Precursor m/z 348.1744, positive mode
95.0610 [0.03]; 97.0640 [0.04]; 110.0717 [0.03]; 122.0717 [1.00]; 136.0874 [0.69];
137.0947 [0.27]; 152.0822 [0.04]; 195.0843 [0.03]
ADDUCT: [M+H]+
CANDIDATE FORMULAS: C18H25N3O2S (+1.1 ppm), C13H26ClN7S (+3.5 ppm), C17H30ClNO2S (-4.2 ppm), C11H25F3N5O2P (-7.7 ppm); 51 CHNOPSFCl formulas within 10 ppm
FORMULA: C18H25N3O2S
GROUPS: sulfone, benzene ring
SMILES: Cc1ccc(C(C)(C)C)cc1S(=O)(=O)Cc1nnc(C)n1C1CC1
INSTRUMENT: Bruker timsTOF Pro 2
COLLISION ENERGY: 40 eV
CCS: 186.5
